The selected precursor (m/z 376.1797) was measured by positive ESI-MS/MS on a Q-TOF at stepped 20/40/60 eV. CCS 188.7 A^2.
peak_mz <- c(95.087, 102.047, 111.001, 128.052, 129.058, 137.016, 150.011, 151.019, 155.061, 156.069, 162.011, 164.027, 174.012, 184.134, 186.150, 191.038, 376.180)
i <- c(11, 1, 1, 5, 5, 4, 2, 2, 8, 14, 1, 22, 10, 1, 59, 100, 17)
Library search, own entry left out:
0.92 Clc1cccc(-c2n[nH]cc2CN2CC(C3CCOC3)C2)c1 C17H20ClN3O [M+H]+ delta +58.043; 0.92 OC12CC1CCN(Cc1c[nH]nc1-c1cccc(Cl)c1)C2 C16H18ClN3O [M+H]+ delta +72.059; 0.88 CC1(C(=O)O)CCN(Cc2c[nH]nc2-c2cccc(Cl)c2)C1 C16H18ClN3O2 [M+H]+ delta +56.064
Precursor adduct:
[M+H]+
Molecular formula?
C20H26ClN3O2
Groups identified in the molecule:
carboxylic acid, tertiary amine, benzene ring, pyrazole, aryl chloride
Elucidated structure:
CCN(Cc1c[nH]nc1-c1cccc(Cl)c1)CC1CCC(C(=O)O)CC1
